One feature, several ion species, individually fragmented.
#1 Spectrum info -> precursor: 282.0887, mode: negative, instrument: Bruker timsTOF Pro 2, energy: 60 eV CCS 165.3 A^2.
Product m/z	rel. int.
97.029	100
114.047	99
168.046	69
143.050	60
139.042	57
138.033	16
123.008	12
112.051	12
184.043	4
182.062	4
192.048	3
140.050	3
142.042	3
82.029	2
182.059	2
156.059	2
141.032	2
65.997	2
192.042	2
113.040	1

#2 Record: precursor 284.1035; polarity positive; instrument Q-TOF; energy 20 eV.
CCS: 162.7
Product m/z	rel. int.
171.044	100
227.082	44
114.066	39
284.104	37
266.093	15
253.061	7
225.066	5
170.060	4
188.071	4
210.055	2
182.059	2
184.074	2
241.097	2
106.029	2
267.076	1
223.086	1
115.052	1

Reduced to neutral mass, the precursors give 283.0960 from 282.0887 as [M-H]-, 283.0962 from 284.1035 as [M+H]+.
Q: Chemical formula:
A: C15H13N3O3
Q: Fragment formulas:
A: from the [M+H]+ precursor, 266.093 C15H12N3O2+, 253.061 C14H9N2O3+, 227.082 C13H11N2O2+, 225.066 C13H9N2O2+, 114.066 C4H8N3O+
Q: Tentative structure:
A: CNC(=O)Cc1noc(-c2cc3ccccc3cc2O)n1
Q: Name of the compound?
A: 2-[5-(3-hydroxynaphthalen-2-yl)-1,2,4-oxadiazol-3-yl]-N-methylacetamide
